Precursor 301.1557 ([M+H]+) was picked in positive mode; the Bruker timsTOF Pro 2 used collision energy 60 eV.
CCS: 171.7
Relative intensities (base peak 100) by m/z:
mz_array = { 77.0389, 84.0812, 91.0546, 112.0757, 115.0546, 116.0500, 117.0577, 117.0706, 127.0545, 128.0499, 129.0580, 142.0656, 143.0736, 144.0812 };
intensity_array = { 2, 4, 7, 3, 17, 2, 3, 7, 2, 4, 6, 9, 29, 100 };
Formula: C17H20N2O3
Smiles: Cc1cccc2[nH]cc(CC(=O)N3CCC(C(=O)O)CC3)c12
